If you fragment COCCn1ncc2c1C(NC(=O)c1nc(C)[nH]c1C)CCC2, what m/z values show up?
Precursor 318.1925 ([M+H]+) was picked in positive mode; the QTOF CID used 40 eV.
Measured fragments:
{"ms2": {"94.066": 91, "106.066": [60, "C7H8N+"], "107.061": [140, "C6H7N2+"], "120.081": [96, "C8H10N+"], "121.077": [274, "C7H9N2+"], "123.056": [347, "C6H7N2O+"], "132.069": [38, "C8H8N2+"], "135.092": [47, "C8H11N2+"], "147.092": [571, "C9H11N2+"], "149.108": [621, "C9H13N2+"], "164.095": 33, "179.119": [1000, "C10H15N2O+"]}}
